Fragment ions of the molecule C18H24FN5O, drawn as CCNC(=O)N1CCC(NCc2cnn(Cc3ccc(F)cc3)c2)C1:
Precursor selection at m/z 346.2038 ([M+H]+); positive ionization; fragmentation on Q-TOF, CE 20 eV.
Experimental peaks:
109.0453 8
189.0830 100
275.1672 8
